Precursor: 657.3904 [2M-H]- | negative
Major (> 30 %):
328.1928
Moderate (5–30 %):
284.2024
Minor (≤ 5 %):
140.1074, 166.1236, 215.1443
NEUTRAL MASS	329.1991
FORMULA	C20H27NO3
SMILES	CC1CCCC(C(=O)N2CCC(c3ccccc3C(=O)O)CC2)C1
INSTRUMENT	Bruker timsTOF Pro 2
COLLISION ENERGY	stepped 20/40/60 eV
CCS	268.8
